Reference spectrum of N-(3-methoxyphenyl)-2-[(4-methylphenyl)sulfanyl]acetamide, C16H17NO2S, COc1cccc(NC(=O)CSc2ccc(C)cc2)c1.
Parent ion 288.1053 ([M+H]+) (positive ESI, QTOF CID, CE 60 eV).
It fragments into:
77.0394 -- 100 = C6H5+ / 93.0579 -- 96 = C6H7N+ /
91.0550 -- 88 = C7H7+ / 92.0264 -- 53 = C6H4O+ /
124.0763 -- 46 = C7H10NO+ / 92.0510 -- 42 = C6H6N+ /
81.0581 -- 41 = C5H7N+ / 94.0654 -- 38 = C6H8N+ /
109.0528 -- 34 = C6H7NO+ / 80.0503 -- 32 = C5H6N+ /
137.0423 -- 23 = C8H9S+ / 93.0706 -- 21 = C7H9+ /
107.0500 -- 16 = C7H7O+ / 123.0683 -- 15 = C7H9NO+ /
97.0110 -- 11 / 122.0186 -- 10 = C7H6S+ /
105.0703 -- 8 / 103.0549 -- 8 /
79.0550 -- 8 = C6H7+ / 121.0114 -- 7 = C7H5S+
